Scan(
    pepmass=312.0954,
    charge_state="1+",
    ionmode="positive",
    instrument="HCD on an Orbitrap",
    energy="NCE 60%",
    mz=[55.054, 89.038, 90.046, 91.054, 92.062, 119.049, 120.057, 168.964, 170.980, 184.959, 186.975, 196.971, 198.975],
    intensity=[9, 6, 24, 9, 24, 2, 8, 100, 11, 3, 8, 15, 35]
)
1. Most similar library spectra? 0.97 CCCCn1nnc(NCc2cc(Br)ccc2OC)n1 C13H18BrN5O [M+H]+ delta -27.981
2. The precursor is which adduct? [M+H]+
3. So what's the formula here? C15H22BrNO
4. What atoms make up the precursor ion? C15H23BrNO+
5. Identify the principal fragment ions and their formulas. 198.975 C8H8BrO+; 170.980 C7H8Br+; 168.964 C7H6Br+; 92.062 C7H8+; 90.046 C7H6+
6. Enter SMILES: COc1ccc(Br)cc1CNC1CCCCC1C
